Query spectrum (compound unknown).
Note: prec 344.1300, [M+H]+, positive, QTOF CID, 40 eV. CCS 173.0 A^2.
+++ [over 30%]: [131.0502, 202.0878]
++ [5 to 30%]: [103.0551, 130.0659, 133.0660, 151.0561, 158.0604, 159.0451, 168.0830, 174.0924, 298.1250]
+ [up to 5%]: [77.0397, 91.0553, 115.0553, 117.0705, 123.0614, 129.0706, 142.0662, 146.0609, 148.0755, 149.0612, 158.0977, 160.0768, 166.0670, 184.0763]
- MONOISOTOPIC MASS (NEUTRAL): 343.1220
- What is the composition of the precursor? C19H19FNO4+
- Peak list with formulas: 298.1250 C18H17FNO2+, 168.0830 C9H11FNO+, 158.0604 C10H8NO+, 151.0561 C9H8FO+, 123.0614 C8H8F+
- Assign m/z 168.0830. C9H11FNO+
- Neutral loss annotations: CH2O2 (formic acid (or H2O + CO)) to 298.1250
- Composition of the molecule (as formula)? C19H18FNO4
- Sum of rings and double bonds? 11
- Can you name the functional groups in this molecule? carboxylic acid; amide; benzene ring; aryl fluoride
- Give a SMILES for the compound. O=C(O)c1ccccc1CCC(=O)N1CCOc2cccc(F)c2C1
